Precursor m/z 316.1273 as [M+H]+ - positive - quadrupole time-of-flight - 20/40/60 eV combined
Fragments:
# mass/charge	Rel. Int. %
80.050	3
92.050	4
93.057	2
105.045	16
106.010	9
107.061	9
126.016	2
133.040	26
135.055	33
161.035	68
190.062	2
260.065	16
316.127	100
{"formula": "C14H16F3N3O2", "smiles": "CCCCN(CC(F)(F)F)C(=O)c1ccc2[nH]c(=O)[nH]c2c1"}
